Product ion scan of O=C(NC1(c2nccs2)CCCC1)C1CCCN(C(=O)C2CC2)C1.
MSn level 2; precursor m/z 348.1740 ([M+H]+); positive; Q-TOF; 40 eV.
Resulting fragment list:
{"m_z": [69.0335, 84.0808, 86.0061, 112.0759, 124.0217, 129.1026, 152.0533, 152.1075, 154.0499, 180.1021], "intensity": [2.8, 23.0, 8.8, 22.6, 2.6, 5.5, 100.0, 14.3, 5.0, 11.4], "ion": ["C4H5O+", "C5H10N+", "C3H4NS+", "C6H10NO+", "C6H6NS+", "C6H13N2O+", "C8H10NS+", "C9H14NO+", "", "C10H14NO2+"]}
Ion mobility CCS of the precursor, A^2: 176.9
